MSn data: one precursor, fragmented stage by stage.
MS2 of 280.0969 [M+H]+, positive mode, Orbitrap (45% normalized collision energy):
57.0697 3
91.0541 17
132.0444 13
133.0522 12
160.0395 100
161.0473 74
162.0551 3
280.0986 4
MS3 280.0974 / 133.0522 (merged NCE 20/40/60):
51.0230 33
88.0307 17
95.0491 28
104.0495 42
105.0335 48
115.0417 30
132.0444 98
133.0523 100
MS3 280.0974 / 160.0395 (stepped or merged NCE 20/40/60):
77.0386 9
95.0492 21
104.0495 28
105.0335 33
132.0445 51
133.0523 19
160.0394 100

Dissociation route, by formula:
C17H14NO3+, minus C9H7O2 gives C8H7NO+
C17H14NO3+, minus C8H8O gives C9H6NO2+
{"formula": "C17H13NO3", "smiles": "C(Oc1cccc2c(=O)[nH]ccc12)C(=O)c1ccccc1"}
